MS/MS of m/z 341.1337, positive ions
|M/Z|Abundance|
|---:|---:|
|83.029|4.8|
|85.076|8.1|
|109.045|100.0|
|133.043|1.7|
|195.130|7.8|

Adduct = [M+H]+
Candidate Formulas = C13H22F2N2O4S (-1.2 ppm), C14H15F3N6O (+1.4 ppm), C16H21FN2O3S (+2.2 ppm), C18H22ClFO3 (+6.7 ppm); 70 CHNOPSFCl formulas within 10 ppm
Formula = C16H21FN2O3S
Smiles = O=C(C1CCC1)N1CCN(S(=O)(=O)Cc2cccc(F)c2)CC1
Name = 1-cyclobutanecarbonyl-4-[(3-fluorophenyl)methanesulfonyl]piperazine
Instrument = Bruker timsTOF Pro 2
Collision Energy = 40 eV
Ccs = 176.2
